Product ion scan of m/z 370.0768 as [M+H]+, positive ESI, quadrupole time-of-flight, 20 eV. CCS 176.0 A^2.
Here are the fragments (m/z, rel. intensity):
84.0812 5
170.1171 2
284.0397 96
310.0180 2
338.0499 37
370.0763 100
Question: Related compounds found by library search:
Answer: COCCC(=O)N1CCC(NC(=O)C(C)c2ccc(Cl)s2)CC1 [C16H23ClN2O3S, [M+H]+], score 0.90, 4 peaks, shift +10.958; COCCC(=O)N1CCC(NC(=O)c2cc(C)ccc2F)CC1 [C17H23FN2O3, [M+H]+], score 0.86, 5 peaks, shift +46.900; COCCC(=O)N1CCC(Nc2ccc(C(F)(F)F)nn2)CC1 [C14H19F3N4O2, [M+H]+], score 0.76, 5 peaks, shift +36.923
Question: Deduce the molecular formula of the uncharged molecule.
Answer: C15H20BrN3O3
Question: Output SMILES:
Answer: COCCC(=O)N1CCC(NC(=O)c2ccncc2Br)CC1
